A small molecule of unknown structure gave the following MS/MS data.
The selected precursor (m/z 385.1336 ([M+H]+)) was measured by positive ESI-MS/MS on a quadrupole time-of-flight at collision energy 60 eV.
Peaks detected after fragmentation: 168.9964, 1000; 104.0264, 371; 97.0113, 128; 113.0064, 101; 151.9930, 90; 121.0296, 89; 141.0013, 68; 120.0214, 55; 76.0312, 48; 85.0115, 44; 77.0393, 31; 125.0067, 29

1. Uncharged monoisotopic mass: 384.1256
2. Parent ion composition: C19H21N4O3S+
3. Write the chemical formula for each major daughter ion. 168.9964 C7H5O3S+, 141.0013 C6H5O2S+, 113.0064 C5H5OS+, 97.0113 C5H5S+, 76.0312 C6H4+
4. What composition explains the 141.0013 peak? C6H5O2S+
5. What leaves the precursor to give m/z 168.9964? C12H16N4
6. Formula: C19H20N4O3S
7. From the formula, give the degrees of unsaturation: 12
8. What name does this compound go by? N-[3-(1-methyl-1H-1,2,4-triazol-3-yl)phenyl]-2-(propane-1-sulfonyl)benzamide
9. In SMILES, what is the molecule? CCCS(=O)(=O)c1ccccc1C(=O)Nc1cccc(-c2ncn(C)n2)c1
